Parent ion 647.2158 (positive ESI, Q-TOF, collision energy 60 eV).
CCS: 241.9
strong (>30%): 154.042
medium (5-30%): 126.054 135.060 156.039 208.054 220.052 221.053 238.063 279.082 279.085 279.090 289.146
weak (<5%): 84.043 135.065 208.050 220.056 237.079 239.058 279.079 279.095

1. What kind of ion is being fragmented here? [2M+H]+
2. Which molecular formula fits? C15H18ClN3O3
3. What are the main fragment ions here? 279.090 C14H16ClN2O2+, 239.058 C11H12ClN2O2+, 238.063 C12H13ClNO2+, 237.079 C12H14ClN2O+, 220.052 C12H11ClNO+, 208.054 C11H11ClNO+, 154.042 C8H9ClN+, 84.043 C4H6NO+
4. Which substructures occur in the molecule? amide, benzene ring, aryl chloride
5. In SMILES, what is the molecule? CC(=O)N1CC(C(=O)NC(C)(C(N)=O)c2cccc(Cl)c2)C1
